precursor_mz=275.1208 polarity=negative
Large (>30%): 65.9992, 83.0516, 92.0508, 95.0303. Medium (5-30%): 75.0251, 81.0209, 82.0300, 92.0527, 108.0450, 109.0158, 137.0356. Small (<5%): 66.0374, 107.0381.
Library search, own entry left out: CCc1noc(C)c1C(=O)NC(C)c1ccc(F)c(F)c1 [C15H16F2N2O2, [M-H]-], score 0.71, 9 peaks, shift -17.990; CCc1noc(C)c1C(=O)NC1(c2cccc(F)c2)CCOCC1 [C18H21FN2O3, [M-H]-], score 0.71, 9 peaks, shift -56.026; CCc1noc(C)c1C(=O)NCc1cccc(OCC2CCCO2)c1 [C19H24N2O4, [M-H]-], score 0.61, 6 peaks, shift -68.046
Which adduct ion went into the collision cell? [M-H]-
What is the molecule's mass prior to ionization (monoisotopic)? 276.1274
Molecular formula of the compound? C15H17FN2O2
Best-matching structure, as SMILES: CCc1noc(C)c1C(=O)NC(C)c1cccc(F)c1
Name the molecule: 3-ethyl-N-[1-(3-fluorophenyl)ethyl]-5-methyl-1,2-oxazole-4-carboxamide
Instrument: Bruker timsTOF Pro 2
Energy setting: 60 eV
CCS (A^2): 165.1
